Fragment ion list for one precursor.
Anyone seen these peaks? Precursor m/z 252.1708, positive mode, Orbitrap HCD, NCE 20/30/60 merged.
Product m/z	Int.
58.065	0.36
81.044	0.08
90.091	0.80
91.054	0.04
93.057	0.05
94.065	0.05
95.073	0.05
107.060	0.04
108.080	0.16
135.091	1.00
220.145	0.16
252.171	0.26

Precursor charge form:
[M+H]+
Formula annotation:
C13H21N3O2
SMILES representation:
c12[nH]ncc1CC(C)CC2C(=O)N(C)CCOC
